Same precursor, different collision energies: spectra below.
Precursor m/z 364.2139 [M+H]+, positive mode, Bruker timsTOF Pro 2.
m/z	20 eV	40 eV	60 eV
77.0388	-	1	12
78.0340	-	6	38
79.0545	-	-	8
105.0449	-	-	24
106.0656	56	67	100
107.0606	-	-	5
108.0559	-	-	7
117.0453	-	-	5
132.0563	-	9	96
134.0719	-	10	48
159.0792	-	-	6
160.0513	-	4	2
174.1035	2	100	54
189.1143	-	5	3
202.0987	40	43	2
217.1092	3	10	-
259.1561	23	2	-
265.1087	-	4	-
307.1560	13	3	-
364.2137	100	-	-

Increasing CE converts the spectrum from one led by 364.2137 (C21H26N5O+) to one led by 106.0656 (C7H8N+).
Fragments: 307.1560 C18H19N4O+; 259.1561 C14H19N4O+; 217.1092 C11H13N4O+; 202.0987 C11H12N3O+; 174.1035 C10H12N3+; 134.0719 C7H8N3+; 132.0563 C7H6N3+; 106.0656 C7H8N+
Formula: C21H25N5O
Smiles: Cc1cc(C(=O)N(C2CC2)C(C)c2ccccn2)c2cnn(C(C)C)c2n1
